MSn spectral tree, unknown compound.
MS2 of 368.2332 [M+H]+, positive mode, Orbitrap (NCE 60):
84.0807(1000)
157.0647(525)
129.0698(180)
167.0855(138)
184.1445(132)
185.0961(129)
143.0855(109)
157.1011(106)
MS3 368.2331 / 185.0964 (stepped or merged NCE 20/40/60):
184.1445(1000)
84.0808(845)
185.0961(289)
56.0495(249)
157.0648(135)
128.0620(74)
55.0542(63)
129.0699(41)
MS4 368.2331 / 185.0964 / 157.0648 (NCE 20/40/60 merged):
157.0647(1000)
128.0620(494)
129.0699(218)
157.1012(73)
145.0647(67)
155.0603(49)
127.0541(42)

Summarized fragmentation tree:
C22H30N3O2+, minus C9H17N3O gives C13H13O+, minus C2H4 gives C11H9O+
formula	C22H29N3O2
smiles	c12ccccc1CCCC21CC1C(=O)N1CCCC(N2CCNCC2=O)C1
